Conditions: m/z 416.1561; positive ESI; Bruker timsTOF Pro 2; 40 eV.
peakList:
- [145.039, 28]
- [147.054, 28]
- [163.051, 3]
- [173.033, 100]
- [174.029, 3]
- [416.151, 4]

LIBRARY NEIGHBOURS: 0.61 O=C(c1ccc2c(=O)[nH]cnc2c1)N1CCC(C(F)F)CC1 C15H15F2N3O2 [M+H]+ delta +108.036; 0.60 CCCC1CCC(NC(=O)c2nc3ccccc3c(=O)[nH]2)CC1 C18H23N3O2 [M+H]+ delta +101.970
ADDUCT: [M+Na]+
NEUTRAL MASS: 393.1664
FORMULA: C20H22F3N3O2
PRECURSOR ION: C20H22F3N3NaO2+
SMILES: Cc1nc(C(=O)N(Cc2ccccc2C(F)(F)F)C2CCCC2)c(=O)[nH]c1C
